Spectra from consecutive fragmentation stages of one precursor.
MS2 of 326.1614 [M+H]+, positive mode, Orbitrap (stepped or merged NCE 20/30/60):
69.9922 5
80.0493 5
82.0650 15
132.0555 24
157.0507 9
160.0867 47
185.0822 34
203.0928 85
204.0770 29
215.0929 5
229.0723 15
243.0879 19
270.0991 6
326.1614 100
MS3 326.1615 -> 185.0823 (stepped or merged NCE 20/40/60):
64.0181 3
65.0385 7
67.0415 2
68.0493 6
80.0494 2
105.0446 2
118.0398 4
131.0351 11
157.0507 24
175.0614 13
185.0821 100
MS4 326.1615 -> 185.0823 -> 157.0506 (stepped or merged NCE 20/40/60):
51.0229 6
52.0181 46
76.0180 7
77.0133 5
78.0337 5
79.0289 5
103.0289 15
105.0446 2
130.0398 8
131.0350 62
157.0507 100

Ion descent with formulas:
C17H20N5O2+ -(C7H11NO2)-> C10H9N4+ -(C2H4)-> C8H5N4+
Formula	C17H19N5O2
Smiles	CC(C)(C)c1cc(NC(=O)c2ccc3nc(C4CC4)cn3n2)on1
